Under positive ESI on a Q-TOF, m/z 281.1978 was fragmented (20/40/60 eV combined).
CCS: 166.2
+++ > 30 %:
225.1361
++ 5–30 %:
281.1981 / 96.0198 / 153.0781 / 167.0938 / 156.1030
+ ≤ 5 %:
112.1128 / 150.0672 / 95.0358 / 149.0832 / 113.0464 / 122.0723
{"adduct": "[M+H]+", "neutral_mass": "280.1899", "precursor_ion": "C14H25N4O2+", "neutral_losses": "C4H8 (butene) to 225.1361", "formula": "C14H24N4O2", "groups": "amide, morpholine", "smiles": "CC1COC(C)(C)CN1C(=O)c1ncn(C(C)(C)C)n1", "name": "(5S)-4-(1-tert-butyl-1H-1,2,4-triazole-3-carbonyl)-2,2,5-trimethylmorpholine"}
